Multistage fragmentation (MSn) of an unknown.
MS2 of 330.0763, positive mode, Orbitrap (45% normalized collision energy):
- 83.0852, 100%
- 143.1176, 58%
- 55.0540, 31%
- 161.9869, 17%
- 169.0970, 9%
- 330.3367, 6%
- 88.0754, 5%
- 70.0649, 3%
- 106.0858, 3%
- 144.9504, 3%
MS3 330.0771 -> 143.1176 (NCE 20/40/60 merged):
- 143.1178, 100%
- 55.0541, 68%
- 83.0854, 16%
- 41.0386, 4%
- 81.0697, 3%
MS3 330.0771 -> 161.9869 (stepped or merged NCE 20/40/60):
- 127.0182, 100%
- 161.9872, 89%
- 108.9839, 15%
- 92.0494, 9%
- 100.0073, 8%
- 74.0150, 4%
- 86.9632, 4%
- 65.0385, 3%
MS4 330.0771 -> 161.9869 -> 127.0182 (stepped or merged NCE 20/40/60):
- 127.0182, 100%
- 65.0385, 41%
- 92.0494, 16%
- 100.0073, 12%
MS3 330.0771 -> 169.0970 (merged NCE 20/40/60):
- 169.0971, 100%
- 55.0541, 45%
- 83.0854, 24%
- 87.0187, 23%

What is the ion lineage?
C14H18Cl2N3O2+ -(C7H3Cl2NO)-> C7H15N2O+
C14H18Cl2N3O2+ -(C8H12N2O2)-> C6H6Cl2N+ -(Cl)-> C6H6ClN+
C14H18Cl2N3O2+ -(C6H5Cl2N)-> C8H13N2O2+
{"adduct": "[M+H]+", "formula": "C14H17Cl2N3O2", "smiles": "O=C(NNC(=O)C1CCCCC1)Nc1ccc(Cl)c(Cl)c1"}
